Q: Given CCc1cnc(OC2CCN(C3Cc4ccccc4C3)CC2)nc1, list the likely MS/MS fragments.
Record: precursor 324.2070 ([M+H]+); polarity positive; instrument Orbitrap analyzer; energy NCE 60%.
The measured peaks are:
mz <- c(117.0694, 125.0705, 84.0804, 115.0538, 146.0960, 56.0492, 55.0539, 200.1429)
intensity <- c(1.000, 0.314, 0.147, 0.125, 0.087, 0.064, 0.039, 0.037)
label <- c("C9H9+", "C6H9N2O+", "C5H10N+", "C9H7+", "C10H12N+", "C3H6N+", "C4H7+", "C14H18N+")
